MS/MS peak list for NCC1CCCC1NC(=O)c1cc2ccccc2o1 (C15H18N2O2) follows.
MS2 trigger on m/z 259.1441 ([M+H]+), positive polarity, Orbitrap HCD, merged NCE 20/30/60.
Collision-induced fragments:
strong (>30%): 145.0282 162.0550 242.1177
medium (5-30%): 79.0539 81.0697 89.0382 174.0552 259.1442
weak (<5%): 91.0539 119.0489
